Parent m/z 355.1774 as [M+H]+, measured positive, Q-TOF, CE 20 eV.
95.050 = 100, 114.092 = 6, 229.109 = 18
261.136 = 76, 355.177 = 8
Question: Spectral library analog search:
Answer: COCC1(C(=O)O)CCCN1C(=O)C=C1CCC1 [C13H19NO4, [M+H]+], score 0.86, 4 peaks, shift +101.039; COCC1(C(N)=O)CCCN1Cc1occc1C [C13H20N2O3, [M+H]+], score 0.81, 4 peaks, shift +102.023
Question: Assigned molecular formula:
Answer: C19H22N4O3
Question: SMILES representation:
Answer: COC1(c2nc(-c3ccccn3)no2)CCN(Cc2ccc(C)o2)CC1
Question: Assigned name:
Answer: 2-(5-{4-methoxy-1-[(5-methylfuran-2-yl)methyl]piperidin-4-yl}-1,2,4-oxadiazol-3-yl)pyridine
